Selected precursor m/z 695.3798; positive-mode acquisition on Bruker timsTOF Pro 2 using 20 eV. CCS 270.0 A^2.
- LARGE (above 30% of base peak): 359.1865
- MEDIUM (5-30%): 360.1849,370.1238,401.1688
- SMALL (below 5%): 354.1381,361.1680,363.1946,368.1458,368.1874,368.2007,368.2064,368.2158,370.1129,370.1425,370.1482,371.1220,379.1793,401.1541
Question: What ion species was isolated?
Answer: [2M+Na]+
Question: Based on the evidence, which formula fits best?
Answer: C20H24N4O
Question: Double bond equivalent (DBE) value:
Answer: 11
